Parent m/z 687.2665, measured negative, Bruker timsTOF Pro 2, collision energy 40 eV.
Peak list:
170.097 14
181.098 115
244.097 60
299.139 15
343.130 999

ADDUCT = [2M-H]-
FORMULA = C18H20N2O5
PRECURSOR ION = C36H39N4O10-
RDBE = 10
GROUPS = carboxylic acid; amide; benzene ring
SMILES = C(C(=O)NC1(c2cc(C)no2)CCOCC1)c1ccc(C(=O)O)cc1
NAME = 4-({[4-(3-methyl-1,2-oxazol-5-yl)oxan-4-yl]carbamoyl}methyl)benzoic acid
